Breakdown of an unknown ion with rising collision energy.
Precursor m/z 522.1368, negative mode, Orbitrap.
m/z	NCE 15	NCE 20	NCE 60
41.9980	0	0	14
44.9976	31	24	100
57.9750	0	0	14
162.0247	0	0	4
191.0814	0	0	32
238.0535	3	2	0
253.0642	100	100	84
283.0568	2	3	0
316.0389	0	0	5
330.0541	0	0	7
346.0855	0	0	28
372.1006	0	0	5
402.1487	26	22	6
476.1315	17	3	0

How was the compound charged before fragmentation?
[M+HCOO]-
Major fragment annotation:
476.1315 C22H26N3O5S2-, 253.0642 C11H13N2O3S-, 57.9750 CNS-, 41.9980 CNO-
Assigned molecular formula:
C22H27N3O5S2
Any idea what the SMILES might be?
CCCCN1C(SCC(=O)NCc2cccc(OC)c2OC)=NS(=O)(=O)c2ccccc21
